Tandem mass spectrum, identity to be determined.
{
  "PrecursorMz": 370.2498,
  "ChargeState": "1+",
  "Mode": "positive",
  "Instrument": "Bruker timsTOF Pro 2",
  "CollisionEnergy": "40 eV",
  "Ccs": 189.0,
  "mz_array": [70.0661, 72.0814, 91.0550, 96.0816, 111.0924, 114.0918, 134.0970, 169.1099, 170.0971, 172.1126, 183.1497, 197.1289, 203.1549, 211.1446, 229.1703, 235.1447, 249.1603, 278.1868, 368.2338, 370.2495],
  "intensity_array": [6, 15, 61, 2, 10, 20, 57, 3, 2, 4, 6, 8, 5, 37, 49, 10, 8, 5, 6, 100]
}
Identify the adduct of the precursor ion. [M+H]+. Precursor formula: C22H32N3O2+. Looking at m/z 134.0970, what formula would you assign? C9H12N+. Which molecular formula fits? C22H31N3O2. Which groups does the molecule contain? lactam; tertiary amine; benzene ring; pyrrolidine. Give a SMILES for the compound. O=C1C(N2CC3CN(Cc4ccccc4)CC3C2)CCN1C1CCOCC1.
